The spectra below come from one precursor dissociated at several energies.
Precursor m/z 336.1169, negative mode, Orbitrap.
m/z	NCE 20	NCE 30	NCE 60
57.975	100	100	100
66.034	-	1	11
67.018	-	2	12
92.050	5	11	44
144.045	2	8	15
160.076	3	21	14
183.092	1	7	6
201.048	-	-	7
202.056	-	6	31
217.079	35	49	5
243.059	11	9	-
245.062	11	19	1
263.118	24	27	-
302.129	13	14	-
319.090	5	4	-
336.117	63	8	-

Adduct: [M-H]-
Fragments: 263.118 C17H15N2O-; 245.062 C12H11N3OS-; 243.059 C13H11N2OS-; 217.079 C12H13N2S-; 202.056 C11H10N2S-; 160.076 C10H10NO-; 144.045 C9H6NO-; 92.050 C6H6N-
Formula: C19H19N3OS
Smiles: c1ccc(C2NC(=S)N(C)C(C)=C2C(=O)Nc2ccccc2)cc1
